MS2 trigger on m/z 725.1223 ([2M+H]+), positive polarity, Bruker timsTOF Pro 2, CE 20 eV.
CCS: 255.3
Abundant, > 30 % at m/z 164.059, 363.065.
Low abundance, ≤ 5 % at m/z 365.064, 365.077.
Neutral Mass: 362.0573
Formula: C16H14N2O6S
